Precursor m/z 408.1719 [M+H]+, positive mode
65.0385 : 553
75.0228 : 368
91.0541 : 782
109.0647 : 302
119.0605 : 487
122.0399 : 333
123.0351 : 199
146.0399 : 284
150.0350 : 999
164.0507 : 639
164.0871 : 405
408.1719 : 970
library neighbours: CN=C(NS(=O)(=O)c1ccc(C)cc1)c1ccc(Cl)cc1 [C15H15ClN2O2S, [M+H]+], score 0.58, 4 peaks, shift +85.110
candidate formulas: C23H22FN3O3 (+0.3 ppm), C13H20F3N9O3 (+1.2 ppm), C18H26ClN7S (-3.1 ppm), C18H25N5O4S (+4.7 ppm); 66 CHNOPSFCl formulas within 5 ppm
formula: C23H22FN3O3
precursor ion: C23H23FN3O3+
smiles: COc1cc(=O)n(-c2ccccc2C)nc1C(=O)N1c2ccc(F)cc2CCC1C
instrument: Orbitrap ID-X, MSn scans merged into one pseudo-MS2
collision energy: NCE 20/40/45/60 merged
